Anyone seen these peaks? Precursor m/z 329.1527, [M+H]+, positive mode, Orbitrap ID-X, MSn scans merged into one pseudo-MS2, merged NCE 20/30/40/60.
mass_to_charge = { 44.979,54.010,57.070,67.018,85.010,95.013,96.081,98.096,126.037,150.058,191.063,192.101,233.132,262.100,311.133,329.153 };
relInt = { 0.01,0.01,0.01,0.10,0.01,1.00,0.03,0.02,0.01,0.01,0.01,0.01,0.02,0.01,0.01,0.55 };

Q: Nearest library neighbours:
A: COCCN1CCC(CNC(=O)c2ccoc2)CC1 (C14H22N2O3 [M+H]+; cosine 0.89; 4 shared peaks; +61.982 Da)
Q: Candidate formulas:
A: C15H24N2O4S (-0.8 ppm), C10H25ClN6O2S (+1.8 ppm), C9H25N6O3PS (+2.4 ppm), C12H22F2N2O6 (+2.5 ppm), C23H20O2 (-2.8 ppm); 24 CHNOPSFCl formulas within 5 ppm
Q: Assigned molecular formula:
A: C15H24N2O4S
Q: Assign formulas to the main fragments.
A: 96.081 C6H10N+; 95.013 C5H3O2+; 67.018 C4H3O+
Q: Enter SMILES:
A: CCCCS(=O)(=O)NCC1CCN(C(=O)c2ccoc2)CC1
